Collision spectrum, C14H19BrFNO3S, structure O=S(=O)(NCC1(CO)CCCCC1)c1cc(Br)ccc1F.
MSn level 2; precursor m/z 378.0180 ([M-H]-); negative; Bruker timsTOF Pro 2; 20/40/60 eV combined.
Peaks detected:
m/z	intensidad %
78.9195	42
170.9451	11
218.9117	11
234.9075	15
261.9177	8
328.0018	41
358.0121	45
378.0184	100
